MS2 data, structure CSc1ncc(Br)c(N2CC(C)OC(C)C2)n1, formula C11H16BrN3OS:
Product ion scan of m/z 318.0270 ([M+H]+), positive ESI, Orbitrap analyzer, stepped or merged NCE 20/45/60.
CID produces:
<peaks>
318.0268	100 [C11H17BrN3OS+]
259.9849	29 [C8H11BrN3S+]
232.9740	17
219.9537	3 [C5H7BrN3S+]
217.9380	3 [C5H5BrN3S+]
202.9271	4 [C5H4BrN2S+]
180.0587	3 [C8H10N3S+]
146.9549	8
81.0695	2 [C6H9+]
81.0570	2 [C5H7N+]
79.0539	3 [C6H7+]
74.0056	2
</peaks>
